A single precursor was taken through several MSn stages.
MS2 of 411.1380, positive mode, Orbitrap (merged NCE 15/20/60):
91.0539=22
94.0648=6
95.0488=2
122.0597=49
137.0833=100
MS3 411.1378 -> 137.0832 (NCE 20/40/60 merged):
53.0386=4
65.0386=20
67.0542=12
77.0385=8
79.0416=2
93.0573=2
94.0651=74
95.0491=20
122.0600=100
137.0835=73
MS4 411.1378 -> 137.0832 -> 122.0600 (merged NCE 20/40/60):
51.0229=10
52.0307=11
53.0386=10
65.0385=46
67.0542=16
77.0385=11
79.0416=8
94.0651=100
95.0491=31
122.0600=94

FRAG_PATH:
C22H23N2O4S+ -(C14H12NO3S)-> C8H11NO+ -(CH3)-> C7H8NO+
adduct: [M+H]+
formula: C22H22N2O4S
smiles: COc1ccccc1N(C)S(=O)(=O)c1ccc(C(=O)NCc2ccccc2)cc1
